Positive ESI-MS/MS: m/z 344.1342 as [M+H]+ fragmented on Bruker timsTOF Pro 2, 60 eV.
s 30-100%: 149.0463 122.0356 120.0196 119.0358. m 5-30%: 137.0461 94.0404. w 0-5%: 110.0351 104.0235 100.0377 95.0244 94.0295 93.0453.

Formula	C14H16F3N5O2
Smiles	O=C(Cn1[nH]cc2c(=O)ncnc1-2)N(CC(F)(F)F)C1CCCC1
